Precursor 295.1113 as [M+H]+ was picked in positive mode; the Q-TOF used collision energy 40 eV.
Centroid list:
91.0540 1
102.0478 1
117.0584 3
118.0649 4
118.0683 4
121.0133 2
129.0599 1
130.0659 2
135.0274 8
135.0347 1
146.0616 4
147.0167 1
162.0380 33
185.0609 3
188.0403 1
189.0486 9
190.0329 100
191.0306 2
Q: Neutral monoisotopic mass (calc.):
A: 294.1038
Q: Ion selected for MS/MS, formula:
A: C14H19N2O3S+
Q: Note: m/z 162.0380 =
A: C9H8NS+
Q: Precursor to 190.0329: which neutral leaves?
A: C4H11NO2
Q: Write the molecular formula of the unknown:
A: C14H18N2O3S
Q: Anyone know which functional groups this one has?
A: amide; alcohol; methoxy; thiophene
Q: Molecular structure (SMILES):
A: C(CO)(COC)NC(=O)c1c[nH]cc1-c1ccc(C)s1
